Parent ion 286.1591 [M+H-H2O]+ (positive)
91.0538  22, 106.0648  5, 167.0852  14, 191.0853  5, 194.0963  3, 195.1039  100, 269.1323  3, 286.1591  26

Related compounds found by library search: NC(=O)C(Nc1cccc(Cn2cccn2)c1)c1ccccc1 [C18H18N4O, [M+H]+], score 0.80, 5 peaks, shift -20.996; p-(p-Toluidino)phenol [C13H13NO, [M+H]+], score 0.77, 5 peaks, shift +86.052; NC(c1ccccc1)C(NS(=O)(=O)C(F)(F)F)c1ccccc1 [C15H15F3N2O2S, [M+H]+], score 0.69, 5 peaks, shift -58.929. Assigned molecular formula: C21H21NO. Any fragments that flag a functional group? 91.0538 = benzyl/tropylium. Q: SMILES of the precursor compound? NC(Cc1ccccc1)C(O)(c1ccccc1)c1ccccc1. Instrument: Orbitrap ID-X. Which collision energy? NCE 30%.
